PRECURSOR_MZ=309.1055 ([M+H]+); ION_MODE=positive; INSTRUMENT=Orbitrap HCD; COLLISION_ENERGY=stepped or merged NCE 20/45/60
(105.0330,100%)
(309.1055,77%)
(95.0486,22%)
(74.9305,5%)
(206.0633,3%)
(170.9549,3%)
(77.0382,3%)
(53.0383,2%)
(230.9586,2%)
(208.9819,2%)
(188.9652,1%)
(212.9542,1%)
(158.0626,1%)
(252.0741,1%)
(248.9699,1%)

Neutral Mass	308.0983
Formula	C18H16N2OS
Fragments	105.0330 C7H5O+
Smiles	Cc1ccc(-n2c(C)cn(C(=O)c3ccccc3)c2=S)cc1
